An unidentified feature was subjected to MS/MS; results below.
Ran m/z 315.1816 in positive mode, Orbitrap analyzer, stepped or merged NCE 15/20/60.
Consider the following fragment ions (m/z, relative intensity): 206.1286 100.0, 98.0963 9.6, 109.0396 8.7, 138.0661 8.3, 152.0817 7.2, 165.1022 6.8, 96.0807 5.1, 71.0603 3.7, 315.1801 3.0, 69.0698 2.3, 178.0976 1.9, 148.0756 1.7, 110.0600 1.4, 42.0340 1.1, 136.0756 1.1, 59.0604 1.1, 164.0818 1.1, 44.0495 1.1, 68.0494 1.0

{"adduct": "[M+H]+", "formula": "C17H22N4O2", "smiles": "Cc1cccnc1OCC1CCN(c2cc(=O)n(C)cn2)CC1"}
